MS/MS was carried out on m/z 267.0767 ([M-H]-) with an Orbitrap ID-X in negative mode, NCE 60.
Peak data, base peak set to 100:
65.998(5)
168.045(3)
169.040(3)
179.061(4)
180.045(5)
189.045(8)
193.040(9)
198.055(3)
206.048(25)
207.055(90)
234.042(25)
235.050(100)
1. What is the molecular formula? C15H12N2O3
2. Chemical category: Isoquinolones and derivatives
3. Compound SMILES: COC(=O)c1[nH]c(=O)c2ccccc2c1-c1ccc[nH]1
